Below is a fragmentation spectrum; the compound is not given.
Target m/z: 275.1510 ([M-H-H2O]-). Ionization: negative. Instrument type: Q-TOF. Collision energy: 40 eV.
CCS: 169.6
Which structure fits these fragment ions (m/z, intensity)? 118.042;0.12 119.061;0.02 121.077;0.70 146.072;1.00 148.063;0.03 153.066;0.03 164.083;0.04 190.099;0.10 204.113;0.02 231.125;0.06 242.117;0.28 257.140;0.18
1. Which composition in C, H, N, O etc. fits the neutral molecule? C14H22N4O3
2. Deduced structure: C1COC(CNc2cc(N3CCCC3CO)ncn2)CO1
